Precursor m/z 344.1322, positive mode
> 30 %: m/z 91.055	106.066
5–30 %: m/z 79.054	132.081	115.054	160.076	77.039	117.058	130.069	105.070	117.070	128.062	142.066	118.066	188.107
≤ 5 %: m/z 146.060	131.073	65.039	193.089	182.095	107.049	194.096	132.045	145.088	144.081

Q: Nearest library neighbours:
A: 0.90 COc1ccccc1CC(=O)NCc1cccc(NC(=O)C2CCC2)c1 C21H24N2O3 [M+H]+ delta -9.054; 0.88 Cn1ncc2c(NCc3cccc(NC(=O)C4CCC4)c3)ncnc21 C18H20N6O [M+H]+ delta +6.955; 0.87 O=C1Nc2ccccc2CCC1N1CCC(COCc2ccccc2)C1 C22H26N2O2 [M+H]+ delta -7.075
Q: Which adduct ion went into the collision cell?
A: [M+H]+
Q: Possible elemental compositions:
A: C19H21NO3S (+2.1 ppm), C13H26ClNO5S (+8.5 ppm), C15H23ClN3O2P (+9.6 ppm); 63 CHNOPSFCl formulas within 10 ppm
Q: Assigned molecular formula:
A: C19H21NO3S
Q: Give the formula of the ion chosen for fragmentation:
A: C19H22NO3S+
Q: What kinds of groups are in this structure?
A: amide; sulfone; benzene ring
Q: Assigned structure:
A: O=C(Nc1cccc(CS(=O)(=O)Cc2ccccc2)c1)C1CCC1
Q: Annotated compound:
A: N-[3-(phenylmethanesulfonylmethyl)phenyl]cyclobutanecarboxamide
Q: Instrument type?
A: Bruker timsTOF Pro 2
Q: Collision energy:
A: 60 eV
Q: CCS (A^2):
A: 182.0
